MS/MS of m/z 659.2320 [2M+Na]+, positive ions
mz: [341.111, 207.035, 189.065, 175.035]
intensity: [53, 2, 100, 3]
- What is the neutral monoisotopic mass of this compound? 318.1216
- Molecular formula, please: C16H18N2O5
- Assigned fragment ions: 341.111 C16H18N2NaO5+, 189.065 C8H10N2NaO2+
- Propose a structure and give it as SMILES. O=C(O)C1CC=CCC1C(=O)Nc1cccc(NC(=O)OC)c1
- Which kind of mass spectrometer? Bruker timsTOF Pro 2
- Collision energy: 60 eV
- CCS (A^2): 238.6
